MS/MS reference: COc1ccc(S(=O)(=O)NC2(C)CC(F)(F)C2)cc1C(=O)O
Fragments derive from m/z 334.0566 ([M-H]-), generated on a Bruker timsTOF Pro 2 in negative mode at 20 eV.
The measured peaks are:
260.0570:100 290.0675:17 184.0251:15 270.0604:13 250.0550:11 240.0508:11 80.0513:5 100.0572:5
CCS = 171.2
